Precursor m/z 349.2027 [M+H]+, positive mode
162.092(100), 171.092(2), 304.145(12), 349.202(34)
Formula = C21H24N4O
Smiles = CN(C)Cc1ccccc1C(=O)NCc1cccc(-c2cnn(C)c2)c1
Instrument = Bruker timsTOF Pro 2
Collision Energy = 20 eV
Ccs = 190.4
